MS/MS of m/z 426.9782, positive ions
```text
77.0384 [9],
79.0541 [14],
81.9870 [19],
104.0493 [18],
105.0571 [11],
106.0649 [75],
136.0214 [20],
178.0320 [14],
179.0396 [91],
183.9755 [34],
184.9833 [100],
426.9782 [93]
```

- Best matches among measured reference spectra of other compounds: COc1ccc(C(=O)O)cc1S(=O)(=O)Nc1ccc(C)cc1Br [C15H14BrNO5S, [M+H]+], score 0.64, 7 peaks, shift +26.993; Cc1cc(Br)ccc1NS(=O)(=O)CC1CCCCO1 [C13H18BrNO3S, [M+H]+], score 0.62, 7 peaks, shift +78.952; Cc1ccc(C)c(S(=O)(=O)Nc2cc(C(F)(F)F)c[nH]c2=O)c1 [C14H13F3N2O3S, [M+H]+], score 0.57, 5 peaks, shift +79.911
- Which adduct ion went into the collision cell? [M+H]+
- From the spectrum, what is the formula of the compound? C16H15BrN2O3S2
- Identify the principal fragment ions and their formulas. 184.9833 C6H5N2OS2+, 183.9755 C7H7BrN+, 179.0396 C9H9NOS+, 178.0320 C9H8NOS+, 136.0214 C7H6NS+, 106.0649 C7H8N+, 104.0493 C7H6N+, 81.9870 C4H2S+
- Structure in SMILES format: s1cc(-c2cc(CC)no2)cc1S(=O)(=O)Nc1ccc(C)cc1Br
- Instrument: Orbitrap ID-X, MSn scans merged into one pseudo-MS2
- Which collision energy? stepped or merged NCE 20/40/45/60
